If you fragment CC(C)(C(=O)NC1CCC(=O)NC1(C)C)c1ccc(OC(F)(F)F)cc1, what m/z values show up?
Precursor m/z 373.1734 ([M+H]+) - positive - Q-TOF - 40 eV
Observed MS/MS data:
strong (>30%): 203.068 [C10H10F3O+]
medium (5-30%): 126.092 [C7H12NO+] 175.037
weak (<5%): 84.081 [C5H10N+] 125.108 [C7H13N2+]
